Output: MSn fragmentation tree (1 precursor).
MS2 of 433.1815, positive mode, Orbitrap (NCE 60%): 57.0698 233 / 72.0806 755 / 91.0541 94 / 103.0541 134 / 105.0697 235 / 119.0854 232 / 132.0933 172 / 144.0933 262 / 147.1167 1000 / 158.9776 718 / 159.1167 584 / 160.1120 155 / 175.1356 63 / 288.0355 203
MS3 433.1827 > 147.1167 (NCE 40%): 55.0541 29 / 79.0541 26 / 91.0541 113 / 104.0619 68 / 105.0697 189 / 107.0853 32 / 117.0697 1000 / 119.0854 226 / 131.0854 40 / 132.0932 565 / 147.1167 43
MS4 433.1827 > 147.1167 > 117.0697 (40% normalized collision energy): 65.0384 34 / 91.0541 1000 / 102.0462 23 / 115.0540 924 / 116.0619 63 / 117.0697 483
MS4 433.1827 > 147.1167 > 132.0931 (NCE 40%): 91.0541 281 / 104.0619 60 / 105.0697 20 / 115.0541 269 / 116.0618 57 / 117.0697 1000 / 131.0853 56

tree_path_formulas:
C22H30ClN4OS+ -(C11H15ClN4OS)-> C11H15+ -(C2H6)-> C9H9+
C22H30ClN4OS+ -(C11H15ClN4OS)-> C11H15+ -(CH3)-> C10H12+
adduct: [M+H]+
formula: C22H29ClN4OS
smiles: C1CCN(C(CNC(=O)c2nc(SC)ncc2Cl)c2ccc(C(C)(C)C)cc2)C1
